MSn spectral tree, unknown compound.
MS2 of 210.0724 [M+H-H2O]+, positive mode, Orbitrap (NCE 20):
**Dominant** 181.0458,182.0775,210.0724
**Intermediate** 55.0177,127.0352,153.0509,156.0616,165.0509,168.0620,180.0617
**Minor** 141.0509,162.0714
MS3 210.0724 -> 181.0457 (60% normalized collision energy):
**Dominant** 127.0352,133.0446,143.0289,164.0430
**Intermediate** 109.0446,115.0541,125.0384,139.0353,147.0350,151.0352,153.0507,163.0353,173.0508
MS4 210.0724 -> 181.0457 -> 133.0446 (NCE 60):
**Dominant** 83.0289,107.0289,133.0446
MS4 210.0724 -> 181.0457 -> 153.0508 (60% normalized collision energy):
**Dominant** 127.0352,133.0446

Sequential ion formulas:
C11H10F2NO+ -(CH3N)-> C10H7F2O+ -(CHFO)-> C9H6F+
C11H10F2NO+ -(CH3N)-> C10H7F2O+ -(CO)-> C9H7F2+
Formula: C11H11F2NO2. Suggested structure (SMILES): N1CC(C(=O)O)C(c2ccc(F)cc2F)C1. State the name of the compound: (3S,4R)-4-(2,4-DIFLUOROPHENYL)PYRROLIDINE-3-CARBOXYLIC ACID.
